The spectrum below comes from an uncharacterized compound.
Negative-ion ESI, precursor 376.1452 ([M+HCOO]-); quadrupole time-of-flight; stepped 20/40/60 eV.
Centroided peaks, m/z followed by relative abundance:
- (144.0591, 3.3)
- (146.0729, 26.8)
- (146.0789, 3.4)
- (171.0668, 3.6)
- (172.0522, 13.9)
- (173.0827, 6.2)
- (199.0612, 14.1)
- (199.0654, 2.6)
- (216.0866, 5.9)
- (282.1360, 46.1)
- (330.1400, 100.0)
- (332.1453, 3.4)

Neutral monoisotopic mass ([M+HCOO]-): 376.1452 - 44.9982 = 331.1470 Da
Even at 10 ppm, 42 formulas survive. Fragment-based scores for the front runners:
C16H27ClNO2P +0.6 ppm, 97%
C16H21N5OS +1.0 ppm, 100%
C17H22N3O2P +6.1 ppm, 96%
C16H18FN5O2 +7.7 ppm, 99%
The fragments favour C16H21N5OS (+1.0 ppm; RDBE 9).
Main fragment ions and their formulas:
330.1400 C16H20N5OS-, loss of formic acid from the adduct (CH2O2)
282.1360 C15H16N5O-, loss of C2H6O2S
199.0612 C10H7N4O-, loss of C7H15NO2S
173.0827 C9H9N4-, loss of C8H13NO3S
146.0729 C8H8N3-, loss of C9H14N2O3S
Hence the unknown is CSC1CCCC1NC(=O)NCc1cccc(-n2cncn2)c1, corresponding to C16H21N5OS.
